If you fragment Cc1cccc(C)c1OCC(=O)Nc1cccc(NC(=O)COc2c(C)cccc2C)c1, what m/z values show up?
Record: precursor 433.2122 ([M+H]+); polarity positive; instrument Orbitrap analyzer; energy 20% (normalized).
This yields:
121.0648	3	C8H9O+
121.0760	3	C7H9N2+
133.0762	3	C8H9N2+
135.0804	19	C9H11O+
161.0711	9	C9H9N2O+
162.0788	11	C9H10N2O+
163.0753	8	C10H11O2+
255.1492	3	C16H19N2O+
271.1443	2	C16H19N2O2+
283.1440	100	C17H19N2O2+
433.2119	8	C26H29N2O4+
